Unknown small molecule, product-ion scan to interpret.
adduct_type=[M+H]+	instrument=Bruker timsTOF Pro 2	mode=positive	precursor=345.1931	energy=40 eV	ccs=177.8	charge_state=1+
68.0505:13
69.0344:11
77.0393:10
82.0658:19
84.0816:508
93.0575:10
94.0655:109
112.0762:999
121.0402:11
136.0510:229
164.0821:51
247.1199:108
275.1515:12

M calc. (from [M+H]+): 345.1931 - 1.0073 = 344.1858 Da
Entry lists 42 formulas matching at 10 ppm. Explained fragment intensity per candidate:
C15H25FN4O4 -0.5 ppm, 100%
C11H24N10OS +0.9 ppm, 100%
C16H29N2O4P -1.9 ppm, 100%
C18H24N4O3 +2.9 ppm, 100%
C13H25ClN8O +5.3 ppm, 100%
Tie-break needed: C18H24N4O3 = C15H25FN4O4 on fragment coverage. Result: C18H24N4O3 (+2.9 ppm, RDBE 9).
Sub-formulas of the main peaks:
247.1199 C12H15N4O2+, loss of C6H10O
164.0821 C8H10N3O+, loss of C10H15NO2
136.0510 C6H6N3O+, loss of C12H19NO2
112.0762 C6H10NO+, loss of C12H15N3O2
94.0655 C6H8N+, loss of C12H17N3O3
84.0816 C5H10N+, loss of C13H15N3O3; tetrahydropyridinium (piperidine type)
Each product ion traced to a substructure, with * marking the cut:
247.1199 *Oc1ncccc1-c1noc(C2CCN(*)CC2)n1
84.0816 *C1CCN(*)CC1
Identification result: 1-{4-[3-(2-ethoxypyridin-3-yl)-1,2,4-oxadiazol-5-yl]piperidin-1-yl}-2-methylpropan-1-one (C18H24N4O3) with SMILES CCOc1ncccc1-c1noc(C2CCN(C(=O)C(C)C)CC2)n1.
